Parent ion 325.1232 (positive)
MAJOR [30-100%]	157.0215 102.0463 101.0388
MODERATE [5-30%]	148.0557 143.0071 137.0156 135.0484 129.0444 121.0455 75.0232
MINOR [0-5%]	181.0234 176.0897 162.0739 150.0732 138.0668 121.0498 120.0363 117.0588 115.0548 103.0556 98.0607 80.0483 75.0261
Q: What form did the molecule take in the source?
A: [M+H]+
Q: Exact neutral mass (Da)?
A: 324.1153
Q: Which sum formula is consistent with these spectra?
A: C15H18ClFN4O
Q: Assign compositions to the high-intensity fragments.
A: 157.0215 C8H7ClF+; 148.0557 C9H7FN+; 143.0071 C7H5ClF+; 137.0156 C8H6Cl+; 135.0484 C8H6FN+; 121.0455 C8H6F+; 101.0388 C8H5+; 75.0232 C6H3+
Q: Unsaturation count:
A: 8
Q: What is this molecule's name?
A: 4-[2-(2-chloro-6-fluorophenyl)ethyl]-2-[(1H-1,2,3-triazol-1-yl)methyl]morpholine
Q: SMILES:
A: c1cnnn1CC1CN(CCc2c(F)cccc2Cl)CCO1
Q: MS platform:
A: Bruker timsTOF Pro 2
Q: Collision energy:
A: 60 eV
Q: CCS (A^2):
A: 166.9
